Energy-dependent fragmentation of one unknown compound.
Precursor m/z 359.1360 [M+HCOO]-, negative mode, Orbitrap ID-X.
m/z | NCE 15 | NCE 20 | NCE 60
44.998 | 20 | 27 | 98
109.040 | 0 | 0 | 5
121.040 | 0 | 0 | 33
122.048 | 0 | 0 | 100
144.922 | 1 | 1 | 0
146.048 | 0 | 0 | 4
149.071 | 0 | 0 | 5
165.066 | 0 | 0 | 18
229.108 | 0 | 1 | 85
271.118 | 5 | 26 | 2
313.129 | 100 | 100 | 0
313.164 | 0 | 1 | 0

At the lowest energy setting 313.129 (C16H17N4O3-) is the base peak; at the highest, 122.048 (C6H6N2O-) is.
1. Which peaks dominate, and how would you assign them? 313.129 C16H17N4O3-, 165.066 C8H9N2O2-, 122.048 C6H6N2O-, 121.040 C6H5N2O-
2. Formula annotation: C16H18N4O3
3. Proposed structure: CC(=O)Nc1ccc(Oc2ccc(NC(C)=O)c(N)c2)cc1N
